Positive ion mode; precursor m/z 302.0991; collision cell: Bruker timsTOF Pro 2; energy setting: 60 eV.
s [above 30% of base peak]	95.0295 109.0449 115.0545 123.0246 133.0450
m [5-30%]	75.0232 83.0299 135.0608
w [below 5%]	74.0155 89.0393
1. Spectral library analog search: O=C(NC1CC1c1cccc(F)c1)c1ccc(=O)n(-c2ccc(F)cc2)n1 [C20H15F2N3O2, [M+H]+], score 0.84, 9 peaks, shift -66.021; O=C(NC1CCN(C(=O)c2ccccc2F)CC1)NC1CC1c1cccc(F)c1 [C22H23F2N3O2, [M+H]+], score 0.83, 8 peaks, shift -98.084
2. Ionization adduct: [M+H-CH3OH]+
3. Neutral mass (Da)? 333.1176
4. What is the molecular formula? C18H17F2NO3
5. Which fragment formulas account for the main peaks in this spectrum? 123.0246 C7H4FO+; 115.0545 C9H7+; 95.0295 C6H4F+
6. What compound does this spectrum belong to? methyl 3-[(4-fluorophenyl)formamido]-2-[(4-fluorophenyl)methyl]propanoate
7. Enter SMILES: COC(=O)C(CNC(=O)c1ccc(F)cc1)Cc1ccc(F)cc1
